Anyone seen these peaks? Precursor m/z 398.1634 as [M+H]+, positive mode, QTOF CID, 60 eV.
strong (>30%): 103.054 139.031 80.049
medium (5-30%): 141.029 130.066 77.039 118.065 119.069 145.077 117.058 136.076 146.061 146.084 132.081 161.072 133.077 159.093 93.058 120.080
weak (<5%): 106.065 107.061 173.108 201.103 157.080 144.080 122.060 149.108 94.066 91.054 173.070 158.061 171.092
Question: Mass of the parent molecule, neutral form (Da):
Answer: 397.1557
Question: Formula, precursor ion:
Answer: C22H25ClN3O2+
Question: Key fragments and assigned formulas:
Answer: 139.031 C8H8Cl+; 130.066 C9H8N+; 103.054 C8H7+; 80.049 C5H6N+; 77.039 C6H5+
Question: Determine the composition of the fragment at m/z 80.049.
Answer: C5H6N+
Question: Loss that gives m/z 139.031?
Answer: C14H17N3O2
Question: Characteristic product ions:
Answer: 77.039 = phenyl
Question: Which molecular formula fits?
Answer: C22H24ClN3O2
Question: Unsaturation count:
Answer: 12
Question: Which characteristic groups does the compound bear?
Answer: amide; lactam; benzene ring; pyridine; aryl chloride
Question: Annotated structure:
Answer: CC(C(=O)NCC1CC(=O)N(C2CC2)C1c1ccncc1)c1ccccc1Cl
Question: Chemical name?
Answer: rac-2-(2-chlorophenyl)-N-{[(2R,3S)-1-cyclopropyl-5-oxo-2-(pyridin-4-yl)pyrrolidin-3-yl]methyl}propanamide
